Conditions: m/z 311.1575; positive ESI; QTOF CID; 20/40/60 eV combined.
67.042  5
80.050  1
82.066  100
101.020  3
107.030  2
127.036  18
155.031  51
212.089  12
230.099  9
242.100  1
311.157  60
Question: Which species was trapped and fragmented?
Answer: [M+H]+
Question: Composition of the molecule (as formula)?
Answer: C16H20F2N2O2
Question: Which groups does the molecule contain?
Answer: amide; secondary amine; benzene ring; morpholine; pyrrolidine; aryl fluoride
Question: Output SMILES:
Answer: c1c(C)c(F)cc(C(=O)N2CC(C)OC3(CCNC3)C2)c1F
